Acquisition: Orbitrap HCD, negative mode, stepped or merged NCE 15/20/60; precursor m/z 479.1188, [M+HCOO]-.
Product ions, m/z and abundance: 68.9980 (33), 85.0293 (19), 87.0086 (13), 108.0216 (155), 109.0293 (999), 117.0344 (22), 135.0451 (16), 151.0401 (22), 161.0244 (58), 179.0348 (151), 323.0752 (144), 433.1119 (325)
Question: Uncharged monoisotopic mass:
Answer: 434.1213
Question: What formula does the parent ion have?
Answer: C22H23O12-
Question: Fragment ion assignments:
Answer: 433.1119 C21H21O10-; 179.0348 C9H7O4-; 161.0244 C9H5O3-; 109.0293 C6H5O2-; 108.0216 C6H4O2-
Question: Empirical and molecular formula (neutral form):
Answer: C21H22O10
Question: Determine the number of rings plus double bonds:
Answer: 11
Question: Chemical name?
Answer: Robustaside D
Question: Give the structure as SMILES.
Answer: O=C1C=CC(O)(C=CC(=O)OCC2OC(Oc3ccc(O)cc3)C(O)C(O)C2O)C=C1
Question: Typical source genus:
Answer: Grevillea
